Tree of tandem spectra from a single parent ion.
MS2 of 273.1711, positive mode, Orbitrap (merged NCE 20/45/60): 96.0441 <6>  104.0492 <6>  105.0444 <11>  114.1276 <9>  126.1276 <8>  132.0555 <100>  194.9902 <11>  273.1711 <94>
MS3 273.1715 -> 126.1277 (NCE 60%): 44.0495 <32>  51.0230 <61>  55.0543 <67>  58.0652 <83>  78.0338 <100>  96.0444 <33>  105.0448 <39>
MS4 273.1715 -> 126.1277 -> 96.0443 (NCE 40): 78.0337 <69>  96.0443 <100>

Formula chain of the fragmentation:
C15H21N4O+ -(C7H5N3O)-> C8H16N+
Selected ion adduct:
[M+H]+
Elemental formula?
C15H20N4O
Candidate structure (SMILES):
n1(CC(=O)N2CCCCCCC2)ncc2cccnc21
